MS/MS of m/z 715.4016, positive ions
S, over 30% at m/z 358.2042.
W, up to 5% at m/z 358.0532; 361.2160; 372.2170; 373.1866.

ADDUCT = [2M+H]+
NEUTRAL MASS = 357.1965
FORMULA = C19H24FN5O
FRAGMENTS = 358.2042 C19H25FN5O+
INSTRUMENT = Bruker timsTOF Pro 2
COLLISION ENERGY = 20 eV
CCS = 252.6
